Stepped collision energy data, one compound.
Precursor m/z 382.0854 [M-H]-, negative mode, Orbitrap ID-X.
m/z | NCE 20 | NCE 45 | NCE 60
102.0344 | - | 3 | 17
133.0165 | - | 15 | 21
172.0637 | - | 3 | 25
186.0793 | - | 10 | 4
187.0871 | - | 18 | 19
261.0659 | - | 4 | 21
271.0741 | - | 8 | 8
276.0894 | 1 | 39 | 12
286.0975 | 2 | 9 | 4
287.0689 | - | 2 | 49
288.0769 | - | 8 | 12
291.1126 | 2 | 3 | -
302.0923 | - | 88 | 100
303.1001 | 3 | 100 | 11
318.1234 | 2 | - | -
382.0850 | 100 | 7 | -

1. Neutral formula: C19H17N3O4S
2. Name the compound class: Organoheterocyclic compounds > Quinolines and derivatives > Quinolones and derivatives
3. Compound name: NI-57
4. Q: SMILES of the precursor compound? COc1cc(C#N)ccc1S(=O)(=O)Nc1ccc2c(c1)cc(C)c(=O)n2C
